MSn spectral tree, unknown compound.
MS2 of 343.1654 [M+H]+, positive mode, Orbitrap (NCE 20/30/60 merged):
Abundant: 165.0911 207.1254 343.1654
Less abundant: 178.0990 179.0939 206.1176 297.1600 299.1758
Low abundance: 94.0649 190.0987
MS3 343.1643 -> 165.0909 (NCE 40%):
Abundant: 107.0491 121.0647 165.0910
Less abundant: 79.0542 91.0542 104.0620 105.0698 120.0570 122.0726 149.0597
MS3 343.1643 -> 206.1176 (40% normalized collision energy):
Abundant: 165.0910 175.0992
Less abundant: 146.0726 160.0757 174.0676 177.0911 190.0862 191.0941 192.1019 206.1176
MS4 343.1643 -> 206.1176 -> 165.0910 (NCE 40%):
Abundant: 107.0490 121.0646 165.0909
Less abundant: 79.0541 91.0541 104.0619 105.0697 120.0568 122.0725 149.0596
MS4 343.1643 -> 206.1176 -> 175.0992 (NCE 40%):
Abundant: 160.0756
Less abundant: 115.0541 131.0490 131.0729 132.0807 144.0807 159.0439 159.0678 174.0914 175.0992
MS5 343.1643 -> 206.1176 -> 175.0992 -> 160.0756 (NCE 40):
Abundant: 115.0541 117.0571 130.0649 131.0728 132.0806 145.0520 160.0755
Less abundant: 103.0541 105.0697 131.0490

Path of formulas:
C19H23N2O4+ -(C9H10N2O2)-> C10H13O2+
C19H23N2O4+ -(C7H7NO2)-> C12H16NO2+ -(C2H3N)-> C10H13O2+
C19H23N2O4+ -(C7H7NO2)-> C12H16NO2+ -(CH3O)-> C11H13NO+ -(CH3)-> C10H10NO+
Formula: C19H22N2O4
Smiles: COc1cc2c(cc1OC)CCN(C(C(=O)O)c1cccnc1)CC2
